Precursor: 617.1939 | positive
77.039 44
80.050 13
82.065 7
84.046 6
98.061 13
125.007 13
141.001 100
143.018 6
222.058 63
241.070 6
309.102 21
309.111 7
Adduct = [2M+H]+
Neutral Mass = 308.0943
Formula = C13H16N4O3S
Diagnostic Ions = 77.039 = phenyl
Name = 1-(benzenesulfonyl)-3-[(1H-1,2,3-triazol-1-yl)methyl]pyrrolidin-3-ol
Smiles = O=S(=O)(c1ccccc1)N1CCC(O)(Cn2ccnn2)C1
Instrument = Bruker timsTOF Pro 2
Collision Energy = 60 eV
Ccs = 226.2
